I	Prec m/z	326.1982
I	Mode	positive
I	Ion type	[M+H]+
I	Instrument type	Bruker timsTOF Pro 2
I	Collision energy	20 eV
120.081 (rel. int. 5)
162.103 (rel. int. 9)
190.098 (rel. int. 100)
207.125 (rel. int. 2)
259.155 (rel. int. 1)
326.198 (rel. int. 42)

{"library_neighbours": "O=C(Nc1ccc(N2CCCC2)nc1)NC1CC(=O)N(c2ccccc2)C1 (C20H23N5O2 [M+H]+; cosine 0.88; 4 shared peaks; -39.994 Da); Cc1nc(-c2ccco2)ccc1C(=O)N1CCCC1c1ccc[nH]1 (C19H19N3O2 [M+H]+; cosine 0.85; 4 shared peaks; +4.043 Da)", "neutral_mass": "325.1903", "formula": "C18H23N5O", "smiles": "O=C(C1CCCN(c2ncccn2)C1)N1CCCC1c1ccc[nH]1"}
